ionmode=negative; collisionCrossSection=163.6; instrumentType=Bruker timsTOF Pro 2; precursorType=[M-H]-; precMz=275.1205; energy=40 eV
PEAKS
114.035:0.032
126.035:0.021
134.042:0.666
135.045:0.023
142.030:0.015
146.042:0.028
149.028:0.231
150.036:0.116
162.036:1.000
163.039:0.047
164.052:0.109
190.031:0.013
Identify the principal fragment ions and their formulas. 164.052 C9H7FNO-, 162.036 C9H5FNO-, 150.036 C8H5FNO-, 149.028 C8H4FNO-, 134.042 C8H5FN-, 114.035 C8H4N-
Fragment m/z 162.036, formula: C9H5FNO-
Loss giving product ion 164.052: C6H9NO
What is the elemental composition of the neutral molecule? C15H17FN2O2
What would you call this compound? N-[(1S)-2,2-dimethylcyclopropyl]-2-(5-fluoro-2-oxo-2,3-dihydro-1H-indol-1-yl)acetamide
Connectivity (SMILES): CC1(C)CC1NC(=O)CN1C(=O)Cc2cc(F)ccc21
